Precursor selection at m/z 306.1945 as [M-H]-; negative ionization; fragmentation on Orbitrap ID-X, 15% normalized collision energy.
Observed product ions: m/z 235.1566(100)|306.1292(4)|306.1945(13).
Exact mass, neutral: 307.2008. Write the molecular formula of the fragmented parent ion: C15H24N5O2-. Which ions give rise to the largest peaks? 235.1566 C12H19N4O-. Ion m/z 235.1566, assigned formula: C12H19N4O-. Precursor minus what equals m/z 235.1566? C3H5NO. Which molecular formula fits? C15H25N5O2. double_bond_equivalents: 6. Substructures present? amide; urea; pyrrolidine; pyrazole. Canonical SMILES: CCNC(=O)N1CCC(NC(=O)c2cc(C(C)C)nn2C)C1.
